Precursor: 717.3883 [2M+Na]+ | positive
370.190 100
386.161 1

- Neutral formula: C22H25N3O
- Can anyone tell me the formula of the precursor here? C44H50N6NaO2+
- Annotated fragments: 370.190 C22H25N3NaO+
- Which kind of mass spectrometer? Bruker timsTOF Pro 2
- Collision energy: 40 eV
- Collision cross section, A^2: 254.3
